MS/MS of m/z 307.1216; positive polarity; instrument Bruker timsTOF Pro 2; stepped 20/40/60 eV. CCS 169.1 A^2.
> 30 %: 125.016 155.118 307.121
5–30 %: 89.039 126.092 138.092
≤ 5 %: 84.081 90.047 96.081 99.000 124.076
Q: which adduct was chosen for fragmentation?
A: [M+H]+
Q: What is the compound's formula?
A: C16H19ClN2O2
Q: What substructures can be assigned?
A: amide, lactam, benzene ring, piperidine, aryl chloride
Q: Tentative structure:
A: CN1CC2C(CCCN2C(=O)Cc2ccccc2Cl)C1=O
